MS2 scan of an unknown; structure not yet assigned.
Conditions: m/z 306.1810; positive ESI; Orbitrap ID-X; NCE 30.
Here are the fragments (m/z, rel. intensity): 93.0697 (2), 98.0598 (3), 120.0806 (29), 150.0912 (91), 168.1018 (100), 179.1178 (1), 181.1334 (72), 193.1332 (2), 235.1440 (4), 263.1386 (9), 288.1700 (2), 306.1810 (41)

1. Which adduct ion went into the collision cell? [M+H]+
2. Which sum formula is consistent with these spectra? C16H23N3O3
3. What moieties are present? amide; lactam; methoxy; pyridine
4. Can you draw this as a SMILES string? COc1c(C)cnc(CN(C)C(=O)C2CC(=O)N(C)C2)c1C
